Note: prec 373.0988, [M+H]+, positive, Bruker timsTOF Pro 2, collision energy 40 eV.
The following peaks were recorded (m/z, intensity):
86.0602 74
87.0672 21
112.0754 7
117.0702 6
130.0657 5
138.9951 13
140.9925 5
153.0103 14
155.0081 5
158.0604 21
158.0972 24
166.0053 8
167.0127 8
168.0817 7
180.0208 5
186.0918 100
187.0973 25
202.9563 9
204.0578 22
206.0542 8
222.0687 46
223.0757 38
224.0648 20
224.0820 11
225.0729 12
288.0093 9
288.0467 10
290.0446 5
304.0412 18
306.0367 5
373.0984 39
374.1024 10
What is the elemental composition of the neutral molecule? C16H21ClN2O4S. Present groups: amide; sulfonamide; benzene ring; piperidine; morpholine; aryl chloride. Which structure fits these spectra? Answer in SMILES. O=C(c1cc(S(=O)(=O)N2CCOCC2)ccc1Cl)N1CCCCC1.
